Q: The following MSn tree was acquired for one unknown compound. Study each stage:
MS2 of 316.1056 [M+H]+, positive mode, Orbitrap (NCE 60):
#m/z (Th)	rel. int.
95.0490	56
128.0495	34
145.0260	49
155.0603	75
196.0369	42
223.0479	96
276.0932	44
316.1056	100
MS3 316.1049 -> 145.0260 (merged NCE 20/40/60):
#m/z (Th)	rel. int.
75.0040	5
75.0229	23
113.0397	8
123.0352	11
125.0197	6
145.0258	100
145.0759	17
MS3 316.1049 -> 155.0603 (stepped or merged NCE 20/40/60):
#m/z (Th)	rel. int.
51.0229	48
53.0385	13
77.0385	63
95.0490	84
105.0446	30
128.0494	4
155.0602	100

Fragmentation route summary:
C17H13F3N3+ -(C10H9N3)-> C7H4F3+
C17H13F3N3+ -(C7H6F3N)-> C10H7N2+
1. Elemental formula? C17H12F3N3
2. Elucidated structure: FC(F)(F)c1cccc(Nc2ccc(-c3ccccc3)nn2)c1
